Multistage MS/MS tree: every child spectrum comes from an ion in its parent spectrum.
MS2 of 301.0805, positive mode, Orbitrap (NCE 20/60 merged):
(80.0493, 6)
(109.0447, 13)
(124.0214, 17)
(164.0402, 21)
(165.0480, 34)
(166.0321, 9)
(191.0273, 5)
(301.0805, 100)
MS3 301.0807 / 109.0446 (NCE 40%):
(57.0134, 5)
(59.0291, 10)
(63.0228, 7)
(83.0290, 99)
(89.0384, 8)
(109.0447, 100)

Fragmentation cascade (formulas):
C16H14FN2OS+, minus C9H8N2OS gives C7H6F+
Precursor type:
[M+H]+
Which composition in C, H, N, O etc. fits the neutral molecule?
C16H13FN2OS
Which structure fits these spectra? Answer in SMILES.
Cc1nc2ccc(NC(=O)Cc3ccc(F)cc3)cc2s1
